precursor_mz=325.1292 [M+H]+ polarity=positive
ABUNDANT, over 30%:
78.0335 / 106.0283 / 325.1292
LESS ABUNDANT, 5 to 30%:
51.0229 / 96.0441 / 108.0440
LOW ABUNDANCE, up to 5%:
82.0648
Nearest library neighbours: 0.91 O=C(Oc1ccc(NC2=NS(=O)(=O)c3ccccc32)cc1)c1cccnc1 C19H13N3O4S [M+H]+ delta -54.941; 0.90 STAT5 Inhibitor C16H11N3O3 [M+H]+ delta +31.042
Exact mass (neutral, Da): 324.1222
Which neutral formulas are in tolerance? C17H16N4O3 (-1.0 ppm), C9H20N6O5S (+1.0 ppm), C12H16F4N4O2 (+3.0 ppm); 26 CHNOPSFCl formulas within 5 ppm
Which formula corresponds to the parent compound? C17H16N4O3
State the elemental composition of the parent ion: C17H17N4O3+
Canonical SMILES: O=C(c1cccnc1)N1CCC(c2nnc(-c3ccco3)o2)CC1
MS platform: Orbitrap ID-X, MSn scans merged into one pseudo-MS2
Collision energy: stepped or merged NCE 15/20/40/45/60
